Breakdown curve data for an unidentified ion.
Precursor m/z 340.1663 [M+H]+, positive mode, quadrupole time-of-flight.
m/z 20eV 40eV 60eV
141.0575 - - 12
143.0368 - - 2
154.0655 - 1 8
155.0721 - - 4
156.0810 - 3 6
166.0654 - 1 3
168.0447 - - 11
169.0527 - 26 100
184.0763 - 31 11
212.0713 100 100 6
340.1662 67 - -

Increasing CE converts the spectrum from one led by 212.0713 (C13H10NO2+) to one led by 169.0527 (C11H7NO+).
FRAGMENTS	212.0713 C13H10NO2+; 184.0763 C12H10NO+; 169.0527 C11H7NO+; 168.0447 C11H6NO+; 141.0575 C10H7N+
FORMULA	C19H21N3O3
SMILES	COc1ccc(C(=O)N2CC(C)C(C(N)=O)C2)cc1-c1ccccn1
